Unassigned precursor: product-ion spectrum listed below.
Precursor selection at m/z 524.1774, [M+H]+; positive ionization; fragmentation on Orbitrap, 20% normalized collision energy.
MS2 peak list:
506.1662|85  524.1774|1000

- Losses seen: H2O (water) to 506.1662
- State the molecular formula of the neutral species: C28H27ClF5NO
- Structure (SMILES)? OC1(c2ccc(Cl)c(C(F)(F)F)c2)CCN(CCCC(c2ccc(F)cc2)c2ccc(F)cc2)CC1
- Structure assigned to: Penfluridol
